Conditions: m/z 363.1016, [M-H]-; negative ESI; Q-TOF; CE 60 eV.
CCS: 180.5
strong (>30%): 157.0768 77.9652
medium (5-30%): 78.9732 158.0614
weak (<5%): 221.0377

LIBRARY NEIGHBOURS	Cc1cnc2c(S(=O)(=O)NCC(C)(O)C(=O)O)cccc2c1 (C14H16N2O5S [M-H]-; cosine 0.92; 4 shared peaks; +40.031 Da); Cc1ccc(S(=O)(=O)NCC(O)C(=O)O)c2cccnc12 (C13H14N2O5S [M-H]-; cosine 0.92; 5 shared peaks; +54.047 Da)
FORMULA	C17H20N2O5S
PRECURSOR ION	C17H19N2O5S-
GROUPS	carboxylic acid, sulfonamide, benzene ring, pyridine
NAME	4-[(7-methylquinoline-8-sulfonamido)methyl]oxane-4-carboxylic acid
SMILES	Cc1ccc2cccnc2c1S(=O)(=O)NCC1(C(=O)O)CCOCC1
